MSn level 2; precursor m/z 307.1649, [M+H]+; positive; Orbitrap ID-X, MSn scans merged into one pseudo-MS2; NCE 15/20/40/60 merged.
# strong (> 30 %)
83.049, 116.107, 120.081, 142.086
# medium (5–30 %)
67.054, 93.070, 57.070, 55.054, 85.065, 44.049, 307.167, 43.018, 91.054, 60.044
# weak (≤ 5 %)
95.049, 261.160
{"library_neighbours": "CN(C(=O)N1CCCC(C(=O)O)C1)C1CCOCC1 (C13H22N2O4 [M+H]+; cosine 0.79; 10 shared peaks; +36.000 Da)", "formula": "C16H22N2O4", "diagnostic_ions": "91.054 = benzyl/tropylium, 57.070 = butyl cation", "groups": "carboxylic acid; urea; benzene ring", "smiles": "Cc1cccc(C(NC(=O)N(C)C2CCOCC2)C(=O)O)c1"}
